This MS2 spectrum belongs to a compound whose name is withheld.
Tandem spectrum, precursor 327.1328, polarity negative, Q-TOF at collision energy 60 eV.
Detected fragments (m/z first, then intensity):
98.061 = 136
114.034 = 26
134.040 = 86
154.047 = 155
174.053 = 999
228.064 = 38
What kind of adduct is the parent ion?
[M-H]-
Mass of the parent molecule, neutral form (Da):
328.1399
Report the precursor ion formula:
C16H18F3N2O2-
Assigned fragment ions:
228.064 C11H9F3NO-, 174.053 C8H7F3N-, 154.047 C8H6F2N-, 134.040 C8H5FN-, 98.061 C5H8NO-
Fragment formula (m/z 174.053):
C8H7F3N-
The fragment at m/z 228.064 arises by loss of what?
C5H9NO
State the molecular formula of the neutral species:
C16H19F3N2O2
In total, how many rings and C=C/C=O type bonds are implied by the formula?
7
Structural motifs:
amide, lactam, benzene ring, trifluoromethyl
Which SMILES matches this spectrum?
CCN1CC(C(=O)Nc2ccc(C)c(C(F)(F)F)c2)CCC1=O
